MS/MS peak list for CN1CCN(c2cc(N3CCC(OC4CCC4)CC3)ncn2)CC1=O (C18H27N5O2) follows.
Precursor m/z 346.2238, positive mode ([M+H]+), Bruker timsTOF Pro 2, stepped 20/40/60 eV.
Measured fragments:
136.0876 : 3; 149.0830 : 7; 163.0987 : 3; 189.1140 : 4; 192.1254 : 3
203.1298 : 6; 220.1201 : 28; 221.1296 : 4; 233.1401 : 3; 246.1381 : 7
247.1560 : 4; 261.1720 : 9; 274.1672 : 24; 275.1837 : 13; 318.2295 : 2
346.2257 : 100
